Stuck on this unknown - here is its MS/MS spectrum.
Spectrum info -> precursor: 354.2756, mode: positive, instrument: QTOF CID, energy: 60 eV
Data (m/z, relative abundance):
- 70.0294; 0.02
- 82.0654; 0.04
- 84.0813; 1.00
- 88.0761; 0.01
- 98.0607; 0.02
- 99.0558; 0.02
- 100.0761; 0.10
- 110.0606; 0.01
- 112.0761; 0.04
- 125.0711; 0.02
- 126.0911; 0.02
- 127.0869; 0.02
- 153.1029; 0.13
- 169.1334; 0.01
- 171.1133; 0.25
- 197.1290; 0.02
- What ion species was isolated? [M+H]+
- Which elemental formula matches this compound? C19H35N3O3
- Molecular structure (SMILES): O=C(NCCOC1CCCCCC1)N1CCCC1CN1CCOCC1
